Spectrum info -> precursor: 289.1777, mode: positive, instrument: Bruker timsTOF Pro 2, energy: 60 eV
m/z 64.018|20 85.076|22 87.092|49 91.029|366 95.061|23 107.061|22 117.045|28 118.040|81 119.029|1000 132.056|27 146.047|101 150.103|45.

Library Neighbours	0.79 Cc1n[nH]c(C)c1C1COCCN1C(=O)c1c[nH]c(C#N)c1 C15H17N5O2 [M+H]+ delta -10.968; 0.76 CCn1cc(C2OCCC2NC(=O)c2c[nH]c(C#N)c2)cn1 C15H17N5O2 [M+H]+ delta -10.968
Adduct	[M+H]+
Formula	C14H20N6O
Precursor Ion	C14H21N6O+
Fragments	146.047 C6H4N5+; 91.029 C5H3N2+; 87.092 C4H11N2+
Smiles	N1(C(=O)c2ccc3[nH]nnc3n2)CCN(C(C)CC)CC1
Name	1-(butan-2-yl)-4-{1H-[1,2,3]triazolo[4,5-b]pyridine-5-carbonyl}piperazine
